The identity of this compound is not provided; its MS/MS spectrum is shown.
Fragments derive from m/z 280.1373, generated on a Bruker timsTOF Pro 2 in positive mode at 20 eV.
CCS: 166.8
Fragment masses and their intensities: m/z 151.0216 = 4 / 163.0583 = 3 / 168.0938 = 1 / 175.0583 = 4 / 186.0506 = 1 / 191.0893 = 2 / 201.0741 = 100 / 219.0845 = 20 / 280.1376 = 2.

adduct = [M+H]+
neutral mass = 279.1293
precursor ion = C15H22NO2S+
fragments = 219.0845 C13H15OS+; 201.0741 C13H13S+; 175.0583 C11H11S+
formula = C15H21NO2S
rdbe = 6
groups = amide, alcohol, thioether, benzene ring
smiles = Cc1ccc(SC2CCCC2)c(C(=O)NCCO)c1
name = 2-(cyclopentylsulfanyl)-N-(2-hydroxyethyl)-5-methylbenzamide
